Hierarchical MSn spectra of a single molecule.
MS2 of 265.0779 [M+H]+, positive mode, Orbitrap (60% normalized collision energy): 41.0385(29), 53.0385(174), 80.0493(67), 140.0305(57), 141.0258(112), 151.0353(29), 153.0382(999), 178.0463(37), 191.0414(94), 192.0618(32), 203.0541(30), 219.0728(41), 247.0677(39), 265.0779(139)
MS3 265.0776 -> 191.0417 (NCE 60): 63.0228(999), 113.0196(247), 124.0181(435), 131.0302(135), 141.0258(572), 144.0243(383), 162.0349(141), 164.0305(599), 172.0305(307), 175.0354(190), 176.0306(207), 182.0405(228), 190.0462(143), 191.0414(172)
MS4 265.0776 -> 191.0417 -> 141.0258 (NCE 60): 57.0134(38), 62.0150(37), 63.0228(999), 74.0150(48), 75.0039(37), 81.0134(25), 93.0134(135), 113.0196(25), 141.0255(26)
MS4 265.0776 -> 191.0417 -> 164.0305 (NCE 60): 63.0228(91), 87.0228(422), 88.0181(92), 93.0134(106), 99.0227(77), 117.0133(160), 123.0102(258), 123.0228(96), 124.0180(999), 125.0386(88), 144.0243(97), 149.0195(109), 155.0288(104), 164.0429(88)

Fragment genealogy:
C13H11F2N2O2+ -(C3H6O2)-> C10H5F2N2+ -(C4H2)-> C6H3F2N2+
C13H11F2N2O2+ -(C3H6O2)-> C10H5F2N2+ -(CHN)-> C9H4F2N+
Question: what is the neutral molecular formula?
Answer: C13H10F2N2O2
Question: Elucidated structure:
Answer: O=C(O)c1nn(-c2ccc(F)c(F)c2)c2c1CCC2
Question: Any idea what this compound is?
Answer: 1-(3,4-difluorophenyl)-1H,4H,5H,6H-cyclopenta[c]pyrazole-3-carboxylic acid
